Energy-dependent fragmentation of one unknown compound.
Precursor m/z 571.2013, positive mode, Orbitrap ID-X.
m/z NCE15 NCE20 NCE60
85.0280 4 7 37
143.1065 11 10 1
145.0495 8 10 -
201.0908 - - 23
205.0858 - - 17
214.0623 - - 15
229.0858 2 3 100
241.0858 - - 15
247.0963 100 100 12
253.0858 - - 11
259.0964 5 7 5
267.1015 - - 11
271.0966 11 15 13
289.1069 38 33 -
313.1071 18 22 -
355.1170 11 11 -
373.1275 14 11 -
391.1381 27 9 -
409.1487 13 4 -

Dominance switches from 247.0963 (C14H15O4+) to 229.0858 (C14H13O3+) across the collision energy range.
Which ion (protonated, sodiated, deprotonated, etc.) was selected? [M+H]+
For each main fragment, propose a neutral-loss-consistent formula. 409.1487 C20H25O9+, 391.1381 C20H23O8+, 373.1275 C20H21O7+, 355.1170 C20H19O6+, 313.1071 C18H17O5+, 289.1069 C16H17O5+, 271.0966 C16H15O4+, 267.1015 C17H15O3+
What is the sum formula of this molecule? C26H34O14
Biosynthetic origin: Polyketides; Naphthalenes; Naphthalenes and derivatives
Give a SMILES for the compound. COc1cc(OC2OC(COC3OC(CO)C(O)C(O)C3O)C(O)C(O)C2O)c2c(O)c(C(C)=O)c(C)cc2c1
Assigned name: Torachrysone gentiobioside
Source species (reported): Senna tora
